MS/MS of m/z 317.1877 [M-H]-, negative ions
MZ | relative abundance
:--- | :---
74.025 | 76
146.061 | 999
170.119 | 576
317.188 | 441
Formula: C18H26N2O3
Fragments: 170.119 C9H16NO2-, 146.061 C9H8NO-, 74.025 C2H4NO2-
Name: 2-{2-[(3-methylcyclohexyl)oxy]acetamido}-3-phenylpropanamide
Smiles: CC1CCCC(OCC(=O)NC(Cc2ccccc2)C(N)=O)C1
Instrument: Bruker timsTOF Pro 2
Collision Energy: 20 eV
Ccs: 179.6
